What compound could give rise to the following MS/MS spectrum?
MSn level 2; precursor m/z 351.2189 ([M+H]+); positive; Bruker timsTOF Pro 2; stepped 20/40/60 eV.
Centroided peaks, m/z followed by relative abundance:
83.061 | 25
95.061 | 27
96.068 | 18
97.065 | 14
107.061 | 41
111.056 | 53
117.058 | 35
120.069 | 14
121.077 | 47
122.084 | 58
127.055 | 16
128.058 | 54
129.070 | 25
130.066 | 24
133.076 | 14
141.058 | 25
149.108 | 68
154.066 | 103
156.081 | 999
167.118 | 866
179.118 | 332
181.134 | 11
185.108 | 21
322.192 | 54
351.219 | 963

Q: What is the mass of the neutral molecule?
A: 350.2107
Q: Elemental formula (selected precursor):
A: C21H27N4O+
Q: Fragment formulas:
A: 322.192 C20H24N3O+; 179.118 C10H15N2O+; 167.118 C9H15N2O+; 156.081 C11H10N+; 154.066 C11H8N+; 149.108 C9H13N2+; 122.084 C7H10N2+; 111.056 C5H7N2O+
Q: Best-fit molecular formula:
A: C21H26N4O
Q: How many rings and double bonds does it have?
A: 11
Q: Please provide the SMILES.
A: Cc1cc(CNCC2CCCOC2c2nccn2C)cc2cccnc12
